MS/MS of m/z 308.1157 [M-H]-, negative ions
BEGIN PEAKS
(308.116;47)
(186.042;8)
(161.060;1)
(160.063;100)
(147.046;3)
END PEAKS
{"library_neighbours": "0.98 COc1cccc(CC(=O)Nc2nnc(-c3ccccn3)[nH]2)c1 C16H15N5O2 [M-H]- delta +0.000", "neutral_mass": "309.1226", "formula": "C16H15N5O2", "fragments": "186.042 C8H4N5O-, 160.063 C7H6N5-, 147.046 C9H7O2-", "smiles": "COc1ccc(CC(=O)Nc2nnc(-c3ccccn3)[nH]2)cc1", "instrument": "Bruker timsTOF Pro 2", "collision_energy": "20 eV", "ccs": "177.2"}
